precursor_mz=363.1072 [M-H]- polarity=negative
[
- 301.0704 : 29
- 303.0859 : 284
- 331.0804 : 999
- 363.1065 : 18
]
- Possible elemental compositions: C17H15F3N4O2 (-0.6 ppm), C13H21ClN4O6 (-1.3 ppm), C12H21FN6O2S2 (-1.8 ppm), C18H20O8 (-3.7 ppm); 60 CHNOPSFCl formulas within 5 ppm
- What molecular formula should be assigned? C18H20O8
- Precursor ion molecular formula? C18H19O8-
- What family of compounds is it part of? Benzenoids > Indanes > Indanones
- Key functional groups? ester; ketone; phenol; alcohol; methoxy; benzene ring
- Predicted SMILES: O=C(CC1CC2(C(=O)c3c(O)cccc3C2(O)C(=O)OC)C(C)O1)OC
- MS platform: Orbitrap ID-X
- Energy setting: NCE 20%
